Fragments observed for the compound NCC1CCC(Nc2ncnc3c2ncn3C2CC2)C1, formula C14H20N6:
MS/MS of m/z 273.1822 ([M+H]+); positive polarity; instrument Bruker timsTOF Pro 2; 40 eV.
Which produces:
- major, >30%: 136.063 / 176.094
- moderate, 5-30%: 79.054 / 81.070 / 98.097 / 200.093
- minor, <5%: 77.039 / 119.037 / 134.072 / 159.068 / 174.079 / 188.094 / 214.109 / 256.154
